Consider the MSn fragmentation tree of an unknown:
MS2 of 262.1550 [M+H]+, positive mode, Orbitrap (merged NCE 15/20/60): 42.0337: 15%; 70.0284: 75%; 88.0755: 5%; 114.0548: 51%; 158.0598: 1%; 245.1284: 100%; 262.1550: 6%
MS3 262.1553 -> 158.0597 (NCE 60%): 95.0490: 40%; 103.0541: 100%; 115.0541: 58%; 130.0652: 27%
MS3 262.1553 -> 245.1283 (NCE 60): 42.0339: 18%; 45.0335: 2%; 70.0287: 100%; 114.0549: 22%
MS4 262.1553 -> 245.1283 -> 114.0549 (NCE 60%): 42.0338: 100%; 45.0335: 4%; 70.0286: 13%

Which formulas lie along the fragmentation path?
C14H20N3O2+ -(C4H12N2O)-> C10H8NO+
C14H20N3O2+ -(H3N)-> C14H17N2O2+ -(C9H9N)-> C5H8NO2+
FORMULA	C14H19N3O2
SMILES	NC1c2ccccc2CC1NC(=O)N1CCOCC1
